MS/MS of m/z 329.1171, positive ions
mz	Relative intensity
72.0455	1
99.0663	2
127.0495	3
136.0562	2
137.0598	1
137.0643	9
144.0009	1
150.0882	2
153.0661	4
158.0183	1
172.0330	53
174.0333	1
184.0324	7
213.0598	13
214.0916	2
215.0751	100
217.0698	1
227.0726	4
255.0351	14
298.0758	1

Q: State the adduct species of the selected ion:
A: [M+H]+
Q: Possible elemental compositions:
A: C14H18ClFN4O2 (-1.2 ppm), C13H22ClFO6 (+2.8 ppm), C16H21ClO5 (+6.3 ppm), C15H21O6P (+6.9 ppm); 67 CHNOPSFCl formulas within 10 ppm
Q: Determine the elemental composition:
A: C14H18ClFN4O2
Q: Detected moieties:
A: amide; aniline nitrogen; urea; benzene ring; piperazine; aryl fluoride; aryl chloride
Q: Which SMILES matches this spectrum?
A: CNC(=O)NCC(=O)N1CCN(c2ccc(F)cc2Cl)CC1
Q: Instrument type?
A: Bruker timsTOF Pro 2
Q: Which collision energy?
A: 40 eV
Q: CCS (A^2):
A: 172.7
